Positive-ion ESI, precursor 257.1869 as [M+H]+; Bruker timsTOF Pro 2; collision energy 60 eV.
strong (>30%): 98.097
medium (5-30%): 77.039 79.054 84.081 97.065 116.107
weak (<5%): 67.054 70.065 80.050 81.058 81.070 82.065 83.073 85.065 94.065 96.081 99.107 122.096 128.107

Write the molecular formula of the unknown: C13H24N2O3. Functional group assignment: amide, primary amine, morpholine. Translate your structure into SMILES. CC1CN(C(=O)C2(CN)CCOCC2)CC(C)O1. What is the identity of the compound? 1-[4-(2,6-dimethylmorpholine-4-carbonyl)oxan-4-yl]methanamine.
